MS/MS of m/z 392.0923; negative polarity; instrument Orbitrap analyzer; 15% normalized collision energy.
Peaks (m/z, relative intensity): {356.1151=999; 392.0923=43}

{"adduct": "[M+Cl]-", "formula": "C20H15N5O2", "rdbe": "16", "groups": "amide; benzene ring; pyridine", "smiles": "O=C(Nc1ccccc1)c1cccc(C(=O)Nc2ccc3nncn3c2)c1"}
